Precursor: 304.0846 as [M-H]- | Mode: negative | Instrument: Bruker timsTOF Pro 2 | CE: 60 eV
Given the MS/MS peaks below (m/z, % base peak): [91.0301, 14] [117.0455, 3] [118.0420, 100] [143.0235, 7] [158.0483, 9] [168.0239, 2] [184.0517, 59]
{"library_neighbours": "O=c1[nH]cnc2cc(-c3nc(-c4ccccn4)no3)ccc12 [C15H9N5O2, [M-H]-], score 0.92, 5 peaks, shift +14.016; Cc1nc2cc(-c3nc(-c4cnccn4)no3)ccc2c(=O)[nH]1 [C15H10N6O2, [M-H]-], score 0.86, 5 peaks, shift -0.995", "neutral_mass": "305.0913", "formula": "C16H11N5O2", "fragments": "143.0235 C8H3N2O-; 118.0420 C6H4N3-; 117.0455 C7H5N2-", "smiles": "Cc1nc2cc(-c3nc(-c4ccccn4)no3)ccc2c(=O)[nH]1"}
